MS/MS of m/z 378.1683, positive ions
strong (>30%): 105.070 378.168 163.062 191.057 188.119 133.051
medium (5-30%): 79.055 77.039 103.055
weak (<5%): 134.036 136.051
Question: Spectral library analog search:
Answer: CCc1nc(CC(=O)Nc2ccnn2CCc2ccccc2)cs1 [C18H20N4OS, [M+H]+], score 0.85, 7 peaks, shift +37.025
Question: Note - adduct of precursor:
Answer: [M+H]+
Question: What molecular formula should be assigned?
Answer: C19H19N7O2
Question: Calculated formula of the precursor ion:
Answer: C19H20N7O2+
Question: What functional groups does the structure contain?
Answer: amide; benzene ring; pyrazole; pyrimidine
Question: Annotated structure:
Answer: Cn1ncc2c(=O)n(CC(=O)Nc3ccnn3CCc3ccccc3)cnc21
Question: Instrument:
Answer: Bruker timsTOF Pro 2
Question: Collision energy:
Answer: 20/40/60 eV combined
Question: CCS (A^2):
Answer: 189.3
